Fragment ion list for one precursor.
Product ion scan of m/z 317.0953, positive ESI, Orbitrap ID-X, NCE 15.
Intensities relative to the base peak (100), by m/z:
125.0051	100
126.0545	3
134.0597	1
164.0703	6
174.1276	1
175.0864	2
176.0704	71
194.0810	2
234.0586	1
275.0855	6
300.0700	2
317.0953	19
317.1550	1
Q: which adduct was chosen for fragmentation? [M+H]+
Composition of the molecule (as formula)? C16H16N2O3S
Give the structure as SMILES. Cc1csc(C(=O)NCc2ccc(-c3c(C)noc3C)o2)c1
